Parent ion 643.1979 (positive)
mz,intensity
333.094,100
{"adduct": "[2M+Na]+", "formula": "C14H13F3N4O", "instrument": "Bruker timsTOF Pro 2", "collision_energy": "40 eV", "ccs": "239.8"}
